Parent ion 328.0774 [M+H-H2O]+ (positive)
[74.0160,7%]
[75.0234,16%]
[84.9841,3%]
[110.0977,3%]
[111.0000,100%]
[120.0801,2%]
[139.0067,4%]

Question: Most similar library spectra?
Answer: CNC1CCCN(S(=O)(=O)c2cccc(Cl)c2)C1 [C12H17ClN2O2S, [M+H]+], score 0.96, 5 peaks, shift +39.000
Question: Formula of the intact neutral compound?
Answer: C15H20ClNO4S
Question: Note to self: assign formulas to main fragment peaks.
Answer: 111.0000 C6H4Cl+, 75.0234 C6H3+, 74.0160 C6H2+
Question: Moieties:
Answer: carboxylic acid; sulfonamide; benzene ring; piperidine; aryl chloride
Question: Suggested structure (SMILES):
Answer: O=C(O)CCCC1CCCCN1S(=O)(=O)c1ccc(Cl)cc1
Question: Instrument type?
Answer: Bruker timsTOF Pro 2
Question: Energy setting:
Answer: 60 eV
Question: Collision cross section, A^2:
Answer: 171.6
